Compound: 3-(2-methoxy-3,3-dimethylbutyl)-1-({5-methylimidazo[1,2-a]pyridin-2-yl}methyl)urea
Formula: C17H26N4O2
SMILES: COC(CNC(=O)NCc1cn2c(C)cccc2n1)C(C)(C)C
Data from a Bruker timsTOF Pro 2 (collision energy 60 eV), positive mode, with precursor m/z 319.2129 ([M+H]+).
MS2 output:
5-30%: [119.0611 [C7H7N2+] / 117.0454 [C7H5N2+] / 92.0499]
30-100%: [145.0767 [C9H9N2+]]
Collision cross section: 182.6
